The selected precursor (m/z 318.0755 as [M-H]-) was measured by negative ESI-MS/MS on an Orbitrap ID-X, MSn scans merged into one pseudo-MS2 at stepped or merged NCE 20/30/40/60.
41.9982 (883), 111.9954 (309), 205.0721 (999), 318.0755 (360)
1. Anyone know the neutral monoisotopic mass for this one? 319.0836
2. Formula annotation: C14H14ClN5O2
3. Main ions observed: 205.0721 C9H9N4O2-; 111.9954 C5H3ClN-; 41.9982 CNO-
4. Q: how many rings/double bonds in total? 10
5. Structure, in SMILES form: O=C(NCCCNC(=O)c1cccnc1Cl)c1cnccn1
6. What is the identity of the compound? N-[3-[(2-chloropyridine-3-carbonyl)amino]propyl]pyrazine-2-carboxamide
